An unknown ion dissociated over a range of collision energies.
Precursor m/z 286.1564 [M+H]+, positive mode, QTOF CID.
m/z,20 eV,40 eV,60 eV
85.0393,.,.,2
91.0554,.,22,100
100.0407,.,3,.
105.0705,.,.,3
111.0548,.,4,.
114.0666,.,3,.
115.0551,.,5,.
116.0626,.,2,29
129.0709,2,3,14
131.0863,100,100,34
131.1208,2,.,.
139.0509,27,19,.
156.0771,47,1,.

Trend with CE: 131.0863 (C10H11+) dominant early, 91.0554 (C7H7+) dominant late.
Main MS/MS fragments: 156.0771 C6H10N3O2+; 139.0509 C6H7N2O2+; 131.0863 C10H11+; 129.0709 C10H9+; 116.0626 C9H8+; 91.0554 C7H7+
Provide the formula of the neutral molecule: C16H19N3O2
Suggested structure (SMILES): Cc1nnc(CCC(=O)NC2CCCc3ccccc32)o1
